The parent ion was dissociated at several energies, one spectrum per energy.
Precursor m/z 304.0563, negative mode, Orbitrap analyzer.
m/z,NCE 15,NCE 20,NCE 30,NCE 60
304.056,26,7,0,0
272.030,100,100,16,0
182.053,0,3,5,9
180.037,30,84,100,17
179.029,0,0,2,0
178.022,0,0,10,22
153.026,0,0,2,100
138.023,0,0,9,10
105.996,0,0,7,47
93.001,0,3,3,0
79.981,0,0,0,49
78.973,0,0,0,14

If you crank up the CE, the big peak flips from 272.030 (C10H8F2N3O2S-) to 153.026 (C7H3F2N2-).
- What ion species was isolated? [M-H]-
- Major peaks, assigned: 272.030 C10H8F2N3O2S-; 180.037 C8H4F2N3-; 153.026 C7H3F2N2-; 105.996 C2H4NO2S-; 79.981 H2NO2S-; 78.973 HNO2S-
- Anyone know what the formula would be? C11H13F2N3O3S
- Structural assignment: COCCS(=O)(=O)NCc1nc2c(F)c(F)ccc2[nH]1
